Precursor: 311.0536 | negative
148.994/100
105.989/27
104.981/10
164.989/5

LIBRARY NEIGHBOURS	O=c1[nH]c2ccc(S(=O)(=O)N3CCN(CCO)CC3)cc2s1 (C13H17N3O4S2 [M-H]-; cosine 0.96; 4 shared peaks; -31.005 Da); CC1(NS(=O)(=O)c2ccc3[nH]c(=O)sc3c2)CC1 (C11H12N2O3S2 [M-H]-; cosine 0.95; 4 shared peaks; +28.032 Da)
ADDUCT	[M-H]-
NEUTRAL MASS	312.0602
CANDIDATE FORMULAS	C6H13F4N4O4P (-0.6 ppm), C13H16N2O3S2 (+2.1 ppm), C11H7F3N6O2 (+8.4 ppm), C10H18Cl2N4OS (+9.7 ppm); 74 CHNOPSFCl formulas within 10 ppm
FORMULA	C13H16N2O3S2
PRECURSOR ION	C13H15N2O3S2-
RDBE	7
GROUPS	sulfonamide; benzene ring; pyrrolidine; thiazole
SMILES	CC1(C)CCCN1S(=O)(=O)c1ccc2[nH]c(=O)sc2c1
NAME	6-[(2,2-dimethylpyrrolidin-1-yl)sulfonyl]-2,3-dihydro-1,3-benzothiazol-2-one
INSTRUMENT	Bruker timsTOF Pro 2
COLLISION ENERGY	60 eV
CCS	170.3
